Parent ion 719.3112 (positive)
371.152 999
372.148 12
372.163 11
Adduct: [2M+Na]+
Neutral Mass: 348.1620
Formula: C17H24N4O2S
Instrument: Bruker timsTOF Pro 2
Collision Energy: 40 eV
Ccs: 272.1
